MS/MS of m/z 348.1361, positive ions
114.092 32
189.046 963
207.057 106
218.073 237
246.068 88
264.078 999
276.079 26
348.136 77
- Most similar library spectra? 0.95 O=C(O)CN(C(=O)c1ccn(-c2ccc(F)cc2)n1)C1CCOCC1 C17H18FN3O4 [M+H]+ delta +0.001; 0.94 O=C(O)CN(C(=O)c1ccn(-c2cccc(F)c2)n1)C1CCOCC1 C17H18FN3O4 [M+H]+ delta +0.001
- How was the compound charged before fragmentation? [M+H]+
- If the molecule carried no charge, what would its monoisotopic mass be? 347.1281
- Possible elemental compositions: C17H18FN3O4 (+2.0 ppm), C14H22ClF4NO2 (+3.8 ppm), C13H24ClF2NO5 (-6.6 ppm), C10H23F2N5O2S2 (+7.8 ppm), C22H18FNO2 (-9.6 ppm); 74 CHNOPSFCl formulas within 10 ppm
- Top-ranked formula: C17H18FN3O4
- Deduced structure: O=C(O)CN(C(=O)c1ccn(-c2ccccc2F)n1)C1CCOCC1
- Compound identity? 2-{1-[1-(2-fluorophenyl)-1H-pyrazol-3-yl]-N-(oxan-4-yl)formamido}acetic acid
- MS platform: Bruker timsTOF Pro 2
- Collision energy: 20 eV
- CCS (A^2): 257.5
